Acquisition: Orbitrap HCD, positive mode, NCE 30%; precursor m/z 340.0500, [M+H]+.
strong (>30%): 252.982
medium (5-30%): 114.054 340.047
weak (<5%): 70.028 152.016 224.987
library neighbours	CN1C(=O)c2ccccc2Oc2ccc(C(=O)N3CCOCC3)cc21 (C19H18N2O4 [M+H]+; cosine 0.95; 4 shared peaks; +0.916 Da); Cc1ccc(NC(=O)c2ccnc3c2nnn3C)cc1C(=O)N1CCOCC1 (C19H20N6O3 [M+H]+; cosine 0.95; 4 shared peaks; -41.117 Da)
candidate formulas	C16H15Cl2NO3 (-0.5 ppm), C9H16F3NO5S2 (+1.5 ppm), C13H11FN3O5P (+2.0 ppm), C10H12F3N5OS2 (-2.4 ppm), C8H12F3NO10 (+4.1 ppm); 51 CHNOPSFCl formulas within 5 ppm
formula	C16H15Cl2NO3
fragments	252.982 C12H7Cl2O2+, 224.987 C11H7Cl2O+, 114.054 C5H8NO2+
name	(5-(2,4-dichlorophenyl)-2-methylfuran-3-yl)(morpholino)methanone
smiles	Cc1oc(-c2ccc(Cl)cc2Cl)cc1C(=O)N1CCOCC1
